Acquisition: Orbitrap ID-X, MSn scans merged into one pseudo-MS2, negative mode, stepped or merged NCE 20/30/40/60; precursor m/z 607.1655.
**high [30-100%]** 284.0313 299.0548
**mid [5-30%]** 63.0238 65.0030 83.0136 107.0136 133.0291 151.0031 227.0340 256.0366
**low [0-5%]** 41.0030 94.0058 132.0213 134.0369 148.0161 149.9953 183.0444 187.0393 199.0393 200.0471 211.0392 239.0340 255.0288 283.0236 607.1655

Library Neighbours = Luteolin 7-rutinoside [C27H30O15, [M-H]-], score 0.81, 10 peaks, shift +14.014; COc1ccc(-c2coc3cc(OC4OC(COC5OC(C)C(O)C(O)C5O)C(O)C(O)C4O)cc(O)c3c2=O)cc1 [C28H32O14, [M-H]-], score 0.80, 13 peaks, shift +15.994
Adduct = [M-H]-
Formula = C28H32O15
Fragments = 299.0548 C16H11O6-, 284.0313 C15H8O6-, 151.0031 C7H3O4-, 65.0030 C4HO-, 63.0238 C5H3-
Class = Flavonoid glycosides
Np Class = Shikimates and Phenylpropanoids; Flavonoids
Smiles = COc1ccc(-c2cc(=O)c3c(O)cc(OC4OC(COC5OC(C)C(O)C(O)C5O)C(O)C(O)C4O)cc3o2)cc1O
Name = diosmin
Reported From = Citrus reticulata, Citrus deliciosa, Pratia nummularia and others
